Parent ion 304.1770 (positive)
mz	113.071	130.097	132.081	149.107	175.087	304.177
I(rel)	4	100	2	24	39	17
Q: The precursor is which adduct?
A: [M+H]+
Q: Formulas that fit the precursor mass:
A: C7H23ClFN9O (-0.3 ppm), C15H21N5O2 (+0.7 ppm), C10H22ClN9 (+3.5 ppm), C13H26N3O3P (-4.8 ppm); 9 CHNOPSFCl formulas within 5 ppm
Q: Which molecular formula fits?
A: C15H21N5O2
Q: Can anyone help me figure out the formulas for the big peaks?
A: 175.087 C10H11N2O+; 149.107 C9H13N2+; 130.097 C5H12N3O+; 113.071 C5H9N2O+
Q: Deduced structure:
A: O=C(NCCN1CCNC1=O)NC1CCCc2cccnc21
Q: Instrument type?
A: Orbitrap ID-X
Q: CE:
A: 15% (normalized)
